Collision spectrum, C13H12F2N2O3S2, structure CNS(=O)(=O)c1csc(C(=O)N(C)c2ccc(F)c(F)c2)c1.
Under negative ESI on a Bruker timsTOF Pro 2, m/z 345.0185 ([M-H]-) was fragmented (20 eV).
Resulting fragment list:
DOMINANT [> 30 %] | 91.9818 [CH2NO2S-] 252.0306 [C12H8F2NOS-] 345.0187 [C13H11F2N2O3S2-]
INTERMEDIATE [5–30 %] | 64.9713 [HO2S-] 144.9931 195.0086 226.0132 233.0318 [C12H8FNOS-] 249.0276 261.0510 287.9972 [C11H8F2NO2S2-]
MINOR [≤ 5 %] | 281.0563
CCS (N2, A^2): 173.9
